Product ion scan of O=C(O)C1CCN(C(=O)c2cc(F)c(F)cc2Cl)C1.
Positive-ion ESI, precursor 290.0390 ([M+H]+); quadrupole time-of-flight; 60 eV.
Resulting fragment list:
• 96.984	45
• 112.013	23
• 146.982	100
• 174.983	68
CCS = 155.9
